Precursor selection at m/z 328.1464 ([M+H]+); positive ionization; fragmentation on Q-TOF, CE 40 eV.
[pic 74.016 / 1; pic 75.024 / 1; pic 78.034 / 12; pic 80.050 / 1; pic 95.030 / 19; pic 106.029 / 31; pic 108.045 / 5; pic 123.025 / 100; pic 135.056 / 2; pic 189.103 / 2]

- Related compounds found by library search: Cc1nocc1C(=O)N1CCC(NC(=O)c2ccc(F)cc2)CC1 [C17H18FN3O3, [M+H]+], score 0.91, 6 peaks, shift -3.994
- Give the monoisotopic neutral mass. 327.1383
- Which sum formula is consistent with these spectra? C18H18FN3O2
- Annotated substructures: amide; benzene ring; pyridine; piperidine; aryl fluoride
- Assigned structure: C(=O)(NC1CCN(C(=O)c2cccnc2)CC1)c1ccc(F)cc1
